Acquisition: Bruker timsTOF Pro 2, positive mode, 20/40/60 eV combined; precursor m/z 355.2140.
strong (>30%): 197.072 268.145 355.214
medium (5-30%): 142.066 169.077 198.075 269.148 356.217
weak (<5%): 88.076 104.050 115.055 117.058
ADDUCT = [M+H]+
FORMULA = C20H26N4O2
SMILES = O=C(NCC(C)(C)N1CCOCC1)c1cnc(-c2ccccc2)nc1C
